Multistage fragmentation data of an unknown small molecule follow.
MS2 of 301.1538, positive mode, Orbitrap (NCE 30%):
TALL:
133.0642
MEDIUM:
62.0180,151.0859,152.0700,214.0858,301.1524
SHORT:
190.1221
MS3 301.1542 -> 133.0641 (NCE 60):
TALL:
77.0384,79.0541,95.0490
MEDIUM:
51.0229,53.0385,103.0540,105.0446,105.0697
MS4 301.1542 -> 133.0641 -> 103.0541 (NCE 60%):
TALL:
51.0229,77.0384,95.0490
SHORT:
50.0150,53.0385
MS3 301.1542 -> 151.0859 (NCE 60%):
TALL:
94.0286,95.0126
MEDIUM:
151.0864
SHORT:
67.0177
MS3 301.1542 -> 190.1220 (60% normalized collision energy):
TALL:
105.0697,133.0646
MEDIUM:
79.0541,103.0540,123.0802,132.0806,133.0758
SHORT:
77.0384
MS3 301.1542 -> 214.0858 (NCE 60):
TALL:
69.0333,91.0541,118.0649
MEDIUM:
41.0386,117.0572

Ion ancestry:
C17H21N2O3+ -(C8H12N2O2)-> C9H9O+ -(CH2O)-> C8H7+
C17H21N2O3+ -(C9H10O2)-> C8H11N2O+
C17H21N2O3+ -(C5H5NO2)-> C12H16NO+
C17H21N2O3+ -(C4H9NO)-> C13H12NO2+
{"adduct": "[M+H]+", "formula": "C17H20N2O3", "smiles": "Cc1ccc(C(=O)NCCCNC(=O)c2ccco2)cc1C"}
